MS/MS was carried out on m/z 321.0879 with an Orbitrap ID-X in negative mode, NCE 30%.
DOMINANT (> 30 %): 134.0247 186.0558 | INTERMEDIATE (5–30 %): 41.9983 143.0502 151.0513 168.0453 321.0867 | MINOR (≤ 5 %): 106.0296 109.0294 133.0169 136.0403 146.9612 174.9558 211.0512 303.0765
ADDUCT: [M-H]-
NEUTRAL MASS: 322.0954
DIAGNOSTIC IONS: 41.9983 = cyanate
FORMULA: C18H14N2O4
GROUPS: amide, phenol, benzene ring
SMILES: O=C(NN=Cc1ccc(O)c(O)c1)c1cc2ccccc2cc1O
NAME: Dynasore
